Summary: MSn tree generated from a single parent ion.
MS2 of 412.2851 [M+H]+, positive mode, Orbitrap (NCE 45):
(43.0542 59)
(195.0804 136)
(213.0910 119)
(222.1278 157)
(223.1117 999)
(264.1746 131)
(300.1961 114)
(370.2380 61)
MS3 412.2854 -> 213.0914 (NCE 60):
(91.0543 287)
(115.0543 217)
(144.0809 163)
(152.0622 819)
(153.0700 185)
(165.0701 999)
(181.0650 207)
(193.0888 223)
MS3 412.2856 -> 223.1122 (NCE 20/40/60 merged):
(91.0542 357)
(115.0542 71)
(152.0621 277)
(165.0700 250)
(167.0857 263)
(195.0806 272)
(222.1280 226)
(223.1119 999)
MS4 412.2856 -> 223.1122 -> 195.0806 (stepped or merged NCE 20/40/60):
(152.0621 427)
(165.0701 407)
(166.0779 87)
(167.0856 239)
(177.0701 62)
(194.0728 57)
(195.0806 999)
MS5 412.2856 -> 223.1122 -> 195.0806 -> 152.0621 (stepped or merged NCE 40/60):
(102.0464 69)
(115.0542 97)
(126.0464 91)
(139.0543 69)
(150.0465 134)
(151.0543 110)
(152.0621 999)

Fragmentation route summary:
C26H38NO3+ -(C12H25NO)-> C14H13O2+
C26H38NO3+ -(C10H23NO2)-> C16H15O+ -(C2H4)-> C14H11O+ -(C2H3O)-> C12H8+
Formula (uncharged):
C26H37NO3
Inferred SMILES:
CC(C)C(=O)Oc1ccc(CO)cc1C(CCN(C(C)C)C(C)C)c1ccccc1
What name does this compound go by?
Fesoterodine
